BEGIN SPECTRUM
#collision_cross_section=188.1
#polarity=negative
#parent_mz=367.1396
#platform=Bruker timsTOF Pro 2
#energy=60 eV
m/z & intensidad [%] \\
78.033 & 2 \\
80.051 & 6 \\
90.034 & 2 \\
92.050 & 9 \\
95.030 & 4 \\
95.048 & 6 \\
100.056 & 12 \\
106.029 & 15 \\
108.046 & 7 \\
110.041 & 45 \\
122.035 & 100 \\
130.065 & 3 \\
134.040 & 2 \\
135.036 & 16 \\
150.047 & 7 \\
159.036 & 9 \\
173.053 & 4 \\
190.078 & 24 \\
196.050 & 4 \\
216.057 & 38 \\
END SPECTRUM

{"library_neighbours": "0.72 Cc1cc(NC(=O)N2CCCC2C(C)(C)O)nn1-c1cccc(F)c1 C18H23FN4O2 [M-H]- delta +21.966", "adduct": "[M-H]-", "formula": "C17H19F3N4O2", "fragments": "216.057 C11H7FN3O-, 190.078 C10H9FN3-, 159.036 C9H4FN2-, 122.035 C5H4N3O-, 110.041 C6H5FN-, 108.046 C6H6NO-, 100.056 C5H7FN-, 80.051 C5H6N-", "rdbe": "9", "groups": "alcohol, urea, benzene ring, piperidine, pyrazole, aryl fluoride", "smiles": "Cc1cc(NC(=O)N2CCC(F)(F)C(CO)C2)nn1-c1cccc(F)c1"}
